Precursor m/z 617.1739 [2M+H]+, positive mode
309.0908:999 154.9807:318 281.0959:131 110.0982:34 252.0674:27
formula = C14H16N2O4S
precursor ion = C28H33N4O8S2+
groups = carboxylic acid, amide, lactam, piperazine, thiophene
smiles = c1cc(C(=O)O)sc1C(=O)N1CC(=O)NC2CCCCC21
instrument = Bruker timsTOF Pro 2
collision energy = stepped 20/40/60 eV
ccs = 235.6
